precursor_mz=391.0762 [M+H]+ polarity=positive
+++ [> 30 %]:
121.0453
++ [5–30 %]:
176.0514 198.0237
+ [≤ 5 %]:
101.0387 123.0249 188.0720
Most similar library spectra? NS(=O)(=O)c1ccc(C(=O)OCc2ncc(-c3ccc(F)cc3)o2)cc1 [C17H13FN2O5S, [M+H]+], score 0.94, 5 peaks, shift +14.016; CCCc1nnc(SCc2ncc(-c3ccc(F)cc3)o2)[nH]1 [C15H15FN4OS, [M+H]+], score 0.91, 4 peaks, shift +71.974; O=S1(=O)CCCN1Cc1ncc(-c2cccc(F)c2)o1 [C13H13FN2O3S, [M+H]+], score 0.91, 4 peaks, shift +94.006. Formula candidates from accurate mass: C18H15FN2O5S (+0.9 ppm), C15H14ClF3N4O3 (-4.4 ppm), C17H14F4O6 (-9.6 ppm); 214 CHNOPSFCl formulas within 10 ppm. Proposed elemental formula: C18H15FN2O5S. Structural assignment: c1cc(-c2cnc(COC(=O)c3cc(S(N)(=O)=O)ccc3C)o2)ccc1F. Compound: [5-(4-fluorophenyl)-1,3-oxazol-2-yl]methyl 2-methyl-5-sulfamoylbenzoate. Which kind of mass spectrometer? Bruker timsTOF Pro 2. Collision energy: 40 eV. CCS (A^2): 198.6.
